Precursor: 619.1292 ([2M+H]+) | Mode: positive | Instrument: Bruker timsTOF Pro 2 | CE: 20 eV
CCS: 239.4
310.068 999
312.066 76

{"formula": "C13H15N3O2S2", "precursor_ion": "C26H31N6O4S4+", "fragments": "310.068 C13H16N3O2S2+"}
